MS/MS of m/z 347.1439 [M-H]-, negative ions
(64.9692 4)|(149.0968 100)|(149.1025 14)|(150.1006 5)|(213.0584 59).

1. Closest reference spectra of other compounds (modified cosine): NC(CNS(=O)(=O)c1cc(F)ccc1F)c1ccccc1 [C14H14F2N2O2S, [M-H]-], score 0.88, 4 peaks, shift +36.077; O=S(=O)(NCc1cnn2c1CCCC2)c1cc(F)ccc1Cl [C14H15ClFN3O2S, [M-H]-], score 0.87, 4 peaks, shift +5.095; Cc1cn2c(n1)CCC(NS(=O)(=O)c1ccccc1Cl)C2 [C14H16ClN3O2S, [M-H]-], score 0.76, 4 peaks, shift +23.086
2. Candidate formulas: C18H24N2O3S (+1.2 ppm), C10H20F4N6O3 (-6.1 ppm), C11H25FN2O9 (-9.3 ppm); 67 CHNOPSFCl formulas within 10 ppm
3. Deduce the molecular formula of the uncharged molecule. C18H24N2O3S
4. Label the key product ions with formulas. 213.0584 C10H13O3S-, 149.0968 C10H13O-, 64.9692 HO2S-
5. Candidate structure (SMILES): CCOc1cc(C)c(C(C)C)cc1S(=O)(=O)NCc1cccnc1
6. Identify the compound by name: 2-ethoxy-4-methyl-5-(propan-2-yl)-N-[(pyridin-3-yl)methyl]benzene-1-sulfonamide
7. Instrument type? Bruker timsTOF Pro 2
8. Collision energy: 40 eV
9. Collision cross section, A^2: 186.3
